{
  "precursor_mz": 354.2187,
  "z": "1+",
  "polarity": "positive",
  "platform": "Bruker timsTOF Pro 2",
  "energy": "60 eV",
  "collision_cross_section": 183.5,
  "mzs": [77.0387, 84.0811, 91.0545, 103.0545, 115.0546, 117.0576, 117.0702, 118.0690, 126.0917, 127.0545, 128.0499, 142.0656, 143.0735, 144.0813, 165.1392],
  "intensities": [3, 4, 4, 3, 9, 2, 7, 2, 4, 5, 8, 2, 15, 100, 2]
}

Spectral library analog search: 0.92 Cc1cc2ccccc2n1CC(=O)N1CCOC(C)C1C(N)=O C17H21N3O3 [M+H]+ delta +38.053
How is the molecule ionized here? [M+H]+
Which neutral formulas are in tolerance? C21H27N3O2 (+3.1 ppm), C13H32ClN7S (-4.0 ppm), C16H33FNO4P (-4.8 ppm), C26H27N (-8.3 ppm), C11H31N9S2 (-8.4 ppm); 30 CHNOPSFCl formulas within 10 ppm
Molecular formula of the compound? C21H27N3O2
Which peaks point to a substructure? 77.0387 = phenyl
Structure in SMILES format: N(CC1CCCN1C(=O)Cn1c(C)cc2ccccc21)(C(C)=O)C1CC1
